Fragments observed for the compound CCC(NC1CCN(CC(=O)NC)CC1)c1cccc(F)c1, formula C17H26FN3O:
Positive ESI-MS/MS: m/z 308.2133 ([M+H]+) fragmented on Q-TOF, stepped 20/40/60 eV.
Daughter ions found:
83.0297, 6
84.0813, 10
96.0812, 54
101.0714, 15
109.0452, 100
124.0762, 6
137.0766, 10
155.1181, 76
172.1447, 23
308.2135, 66
CCS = 172.9
